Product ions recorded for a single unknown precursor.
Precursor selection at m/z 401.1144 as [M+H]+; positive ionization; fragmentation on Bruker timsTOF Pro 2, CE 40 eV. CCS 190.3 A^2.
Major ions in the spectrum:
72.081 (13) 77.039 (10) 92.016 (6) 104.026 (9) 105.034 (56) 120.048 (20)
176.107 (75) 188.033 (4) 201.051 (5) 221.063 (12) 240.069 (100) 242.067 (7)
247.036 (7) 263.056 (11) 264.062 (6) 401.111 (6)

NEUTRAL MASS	400.1068
PRECURSOR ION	C18H20F3N2O3S+
FRAGMENTS	240.069 C11H14NO3S+; 120.048 C4H10NOS+; 105.034 C7H5O+; 77.039 C6H5+; 72.081 C4H10N+
DIAGNOSTIC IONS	105.034 = benzoyl; 77.039 = phenyl
FORMULA	C18H19F3N2O3S
RDBE	9
GROUPS	amide, sulfonamide, benzene ring, trifluoromethyl
SMILES	CCN(CC)S(=O)(=O)c1ccc(C(=O)Nc2cccc(C(F)(F)F)c2)cc1
